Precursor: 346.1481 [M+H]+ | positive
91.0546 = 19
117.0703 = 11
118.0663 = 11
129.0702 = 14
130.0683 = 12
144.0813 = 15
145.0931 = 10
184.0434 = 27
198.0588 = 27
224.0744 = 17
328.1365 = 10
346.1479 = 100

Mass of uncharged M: 345.1399
Formulas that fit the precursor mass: C16H24FNO4S (-0.5 ppm), C19H23NO3S (+2.8 ppm), C13H23ClF3N3O2 (-6.6 ppm), C15H27Cl2F2NO (-8.6 ppm); 57 CHNOPSFCl formulas within 10 ppm
Formula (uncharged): C19H23NO3S
Which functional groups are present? sulfone, alcohol, aniline nitrogen, benzene ring, piperidine
Best-matching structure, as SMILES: CS(=O)(=O)c1ccccc1N1CCC(c2ccccc2)C(CO)C1
Which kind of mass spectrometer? Bruker timsTOF Pro 2
CE: 20/40/60 eV combined
Collision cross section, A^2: 177.2
